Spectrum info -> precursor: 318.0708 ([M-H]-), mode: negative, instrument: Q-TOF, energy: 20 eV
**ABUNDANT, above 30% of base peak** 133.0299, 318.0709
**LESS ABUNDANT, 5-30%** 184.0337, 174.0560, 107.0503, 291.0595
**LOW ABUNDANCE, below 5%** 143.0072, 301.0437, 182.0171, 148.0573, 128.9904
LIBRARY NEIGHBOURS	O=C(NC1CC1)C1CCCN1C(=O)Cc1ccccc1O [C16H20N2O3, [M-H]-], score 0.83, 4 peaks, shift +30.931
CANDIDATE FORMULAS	C17H15ClFNO2 (+1.7 ppm), C8H19FN3O5PS (+4.3 ppm), C14H13N3O6 (-7.4 ppm); 64 CHNOPSFCl formulas within 10 ppm
FORMULA	C17H15ClFNO2
FRAGMENTS	291.0595 C16H13ClFO2-, 184.0337 C9H8ClFN-, 174.0560 C10H8NO2-, 133.0299 C8H5O2-, 107.0503 C7H7O-
SMILES	O=C(Cc1ccccc1O)NC1CC1c1ccc(Cl)c(F)c1
